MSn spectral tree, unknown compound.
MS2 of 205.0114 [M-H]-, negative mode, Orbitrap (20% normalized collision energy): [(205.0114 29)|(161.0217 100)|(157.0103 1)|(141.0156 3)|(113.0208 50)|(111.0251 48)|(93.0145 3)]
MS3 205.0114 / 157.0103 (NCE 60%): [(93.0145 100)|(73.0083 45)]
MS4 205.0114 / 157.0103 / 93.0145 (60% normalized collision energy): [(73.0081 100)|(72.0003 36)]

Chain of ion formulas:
C8H4F3O3-, minus CHFO gives C7H3F2O2-, minus CHFO2 gives C6H2F-
Candidate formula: C8H5F3O3. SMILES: O=C(O)c1cc(F)cc(OC(F)F)c1. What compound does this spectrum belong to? 3-(difluoromethoxy)-5-fluorobenzoic acid.
